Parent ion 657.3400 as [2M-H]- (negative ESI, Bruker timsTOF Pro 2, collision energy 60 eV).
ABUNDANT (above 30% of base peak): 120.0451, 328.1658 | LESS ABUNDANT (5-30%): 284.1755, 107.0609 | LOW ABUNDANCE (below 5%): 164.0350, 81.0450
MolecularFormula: C18H23N3O3
Fragment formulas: 328.1658 C18H22N3O3-; 284.1755 C17H22N3O-; 120.0451 C7H6NO-; 107.0609 C6H7N2-
Which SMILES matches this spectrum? Cc1nn(C(C)(C)C)cc1C(C)NC(=O)c1cccc(C(=O)O)c1
